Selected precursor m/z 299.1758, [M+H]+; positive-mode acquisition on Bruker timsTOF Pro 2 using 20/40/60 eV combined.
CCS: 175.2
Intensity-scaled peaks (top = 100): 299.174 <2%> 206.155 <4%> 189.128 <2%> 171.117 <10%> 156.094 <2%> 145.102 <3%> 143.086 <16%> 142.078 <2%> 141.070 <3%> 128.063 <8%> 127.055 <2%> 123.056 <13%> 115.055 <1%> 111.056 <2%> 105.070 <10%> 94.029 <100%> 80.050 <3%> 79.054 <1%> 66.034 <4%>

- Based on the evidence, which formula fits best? C18H22N2O2
- Structure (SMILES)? Cc1ccc(C2OCCCC2CNC(=O)c2ccc[nH]2)cc1
